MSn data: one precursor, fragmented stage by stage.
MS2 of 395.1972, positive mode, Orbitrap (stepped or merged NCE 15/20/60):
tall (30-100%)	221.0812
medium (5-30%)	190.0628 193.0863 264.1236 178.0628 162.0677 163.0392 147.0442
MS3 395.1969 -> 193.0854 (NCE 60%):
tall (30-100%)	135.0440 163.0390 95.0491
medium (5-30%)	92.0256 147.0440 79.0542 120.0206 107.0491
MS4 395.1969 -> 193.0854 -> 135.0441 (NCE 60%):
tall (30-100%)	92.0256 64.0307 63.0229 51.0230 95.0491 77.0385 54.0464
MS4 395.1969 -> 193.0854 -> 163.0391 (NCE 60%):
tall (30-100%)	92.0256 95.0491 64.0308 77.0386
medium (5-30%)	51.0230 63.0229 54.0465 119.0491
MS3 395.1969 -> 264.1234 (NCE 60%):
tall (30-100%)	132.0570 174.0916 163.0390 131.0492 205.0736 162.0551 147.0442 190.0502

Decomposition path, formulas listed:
C23H27N2O4+ -(C12H14N2O)-> C11H13O3+ -(C3H6O)-> C8H7O2+
C23H27N2O4+ -(C12H14N2O)-> C11H13O3+ -(C2H6)-> C9H7O3+
C23H27N2O4+ -(C9H9N)-> C14H18NO4+
Adduct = [M+H]+
Formula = C23H26N2O4
Smiles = COc1cc(C=CC(=O)NCCn2c(C)cc3ccccc32)cc(OC)c1OC
Name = TG4-155
